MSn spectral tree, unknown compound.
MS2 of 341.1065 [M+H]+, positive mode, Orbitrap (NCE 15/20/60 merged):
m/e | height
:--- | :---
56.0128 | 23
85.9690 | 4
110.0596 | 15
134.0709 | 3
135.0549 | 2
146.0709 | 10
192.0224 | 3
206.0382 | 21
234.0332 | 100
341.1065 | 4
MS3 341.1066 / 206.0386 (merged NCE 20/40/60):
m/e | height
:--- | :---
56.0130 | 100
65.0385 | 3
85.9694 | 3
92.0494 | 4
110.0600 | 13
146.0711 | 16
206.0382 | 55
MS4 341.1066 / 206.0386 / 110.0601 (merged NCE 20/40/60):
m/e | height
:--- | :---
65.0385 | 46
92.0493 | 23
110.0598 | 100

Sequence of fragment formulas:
C17H17N4O2S+, minus C8H9NO gives C9H8N3OS+
FORMULA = C17H16N4O2S
SMILES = Cc1cccn2c(=O)nc(SCC(=O)N(C)c3ccccc3)nc12
